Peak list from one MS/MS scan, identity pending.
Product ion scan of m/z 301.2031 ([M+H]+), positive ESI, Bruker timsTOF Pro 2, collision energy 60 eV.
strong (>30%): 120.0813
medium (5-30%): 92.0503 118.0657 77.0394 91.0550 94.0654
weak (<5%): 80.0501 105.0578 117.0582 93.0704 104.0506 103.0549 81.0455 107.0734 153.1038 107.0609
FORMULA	C17H24N4O
SMILES	Cc1ccncc1C(C)NCC1CCCOC1c1cn[nH]c1
